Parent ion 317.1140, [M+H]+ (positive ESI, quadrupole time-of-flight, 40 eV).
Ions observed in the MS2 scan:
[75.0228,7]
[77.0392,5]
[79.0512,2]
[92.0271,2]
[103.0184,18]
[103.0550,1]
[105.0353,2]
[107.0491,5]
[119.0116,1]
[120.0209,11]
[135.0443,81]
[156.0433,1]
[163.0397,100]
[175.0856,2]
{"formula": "C16H16N2O5", "smiles": "COC(=O)c1cccc(C(=O)N(C2CC2)C2CC(=O)NC2=O)c1", "name": "methyl 3-[cyclopropyl(2,5-dioxopyrrolidin-3-yl)carbamoyl]benzoate"}
